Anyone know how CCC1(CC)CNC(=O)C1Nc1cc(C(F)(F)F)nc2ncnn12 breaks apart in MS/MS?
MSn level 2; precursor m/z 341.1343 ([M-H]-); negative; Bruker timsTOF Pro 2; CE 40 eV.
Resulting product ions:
341.134 | 38 (C14H16F3N6O-)
298.128 | 18 (C13H15F3N5-)
284.112 | 7 (C12H13F3N5-)
269.089 | 4
268.080 | 2 (C11H9F3N5-)
254.065 | 4 (C10H7F3N5-)
215.041 | 2
202.034 | 37 (C6H3F3N5-)
201.026 | 4
187.024 | 100 (C6H2F3N4-)
174.016 | 10
160.013 | 3
145.002 | 2
